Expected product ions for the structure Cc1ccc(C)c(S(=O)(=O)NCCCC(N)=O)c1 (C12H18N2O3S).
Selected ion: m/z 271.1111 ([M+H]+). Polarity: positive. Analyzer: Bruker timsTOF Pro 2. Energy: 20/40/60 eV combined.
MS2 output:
77.0364 4
77.0391 22 C6H5+
79.0543 30
86.0602 13 C4H8NO+
103.0542 17 C8H7+
105.0703 100 C8H9+
169.0325 19 C8H9O2S+
254.0834 17 C12H16NO3S+
